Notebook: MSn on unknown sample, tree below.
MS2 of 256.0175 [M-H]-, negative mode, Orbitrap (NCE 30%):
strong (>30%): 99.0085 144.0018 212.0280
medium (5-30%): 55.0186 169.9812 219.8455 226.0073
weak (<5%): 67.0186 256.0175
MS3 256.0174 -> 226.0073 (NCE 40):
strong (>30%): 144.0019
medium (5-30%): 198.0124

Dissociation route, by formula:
C11H8ClFNO3- -(CH2O)-> C10H6ClFNO2-
formula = C11H9ClFNO3
smiles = O=C(O)C1CC(=O)N(c2ccc(Cl)c(F)c2)C1
